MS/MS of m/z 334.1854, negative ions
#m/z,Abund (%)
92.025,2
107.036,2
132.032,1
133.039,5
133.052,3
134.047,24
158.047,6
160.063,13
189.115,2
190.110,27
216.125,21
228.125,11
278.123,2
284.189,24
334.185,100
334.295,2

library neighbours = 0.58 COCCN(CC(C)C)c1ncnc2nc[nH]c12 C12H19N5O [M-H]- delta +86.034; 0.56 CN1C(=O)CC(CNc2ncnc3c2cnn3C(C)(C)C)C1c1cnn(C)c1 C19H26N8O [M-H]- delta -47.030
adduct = [M-H]-
formula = C17H23F2N5
groups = pyrazole, pyrimidine
smiles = CC(C)(C)n1ncc2c(NC3CCC4(CC3)CC4(F)F)ncnc21
name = 1-tert-butyl-N-{1,1-difluorospiro[2.5]octan-6-yl}-1H-pyrazolo[3,4-d]pyrimidin-4-amine
instrument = Bruker timsTOF Pro 2
collision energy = stepped 20/40/60 eV
ccs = 187.1
